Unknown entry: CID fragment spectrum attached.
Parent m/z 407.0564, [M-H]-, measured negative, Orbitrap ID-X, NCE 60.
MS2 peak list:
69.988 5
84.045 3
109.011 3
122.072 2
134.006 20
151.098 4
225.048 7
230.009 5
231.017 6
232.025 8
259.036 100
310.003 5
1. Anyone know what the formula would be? C18H20N2O3S3
2. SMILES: CSc1ccccc1NS(=O)(=O)c1cc2c(s1)CCN(C(=O)C1CC1)C2
3. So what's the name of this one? 5-CYCLOPROPANECARBONYL-N-[2-(METHYLSULFANYL)PHENYL]-4H,5H,6H,7H-THIENO[3,2-C]PYRIDINE-2-SULFONAMIDE
